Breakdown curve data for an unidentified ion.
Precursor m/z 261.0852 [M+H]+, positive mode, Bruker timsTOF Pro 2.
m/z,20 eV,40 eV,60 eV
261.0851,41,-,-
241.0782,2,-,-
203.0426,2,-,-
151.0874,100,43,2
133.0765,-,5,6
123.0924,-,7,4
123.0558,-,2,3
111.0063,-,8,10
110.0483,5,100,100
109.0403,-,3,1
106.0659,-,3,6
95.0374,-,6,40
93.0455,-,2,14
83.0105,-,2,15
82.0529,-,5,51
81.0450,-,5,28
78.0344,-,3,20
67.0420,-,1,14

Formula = C11H11F3N2O2
Smiles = CC1CN(C(=O)CC(F)(F)F)c2cccnc2O1
